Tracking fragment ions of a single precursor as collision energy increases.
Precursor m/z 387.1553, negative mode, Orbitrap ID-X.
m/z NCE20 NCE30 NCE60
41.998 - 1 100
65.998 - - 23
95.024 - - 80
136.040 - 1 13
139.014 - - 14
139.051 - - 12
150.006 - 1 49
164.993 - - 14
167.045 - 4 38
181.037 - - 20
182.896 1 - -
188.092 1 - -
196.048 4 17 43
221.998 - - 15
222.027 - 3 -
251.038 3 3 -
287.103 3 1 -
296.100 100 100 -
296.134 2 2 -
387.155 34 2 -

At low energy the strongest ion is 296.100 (C13H16N2O6-), but at high energy 41.998 (CNO-) outgrows it.
1. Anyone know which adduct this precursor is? [M-H]-
2. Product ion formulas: 296.100 C13H16N2O6-, 196.048 C8H8N2O4-, 181.037 C8H7NO4-, 167.045 C7H7N2O3-, 136.040 C7H6NO2-, 41.998 CNO-
3. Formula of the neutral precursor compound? C20H24N2O6
4. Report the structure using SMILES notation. CC(C)(C)OC(=O)Nn1ccc(=O)c(OCc2ccccc2)c1C(=O)OCC
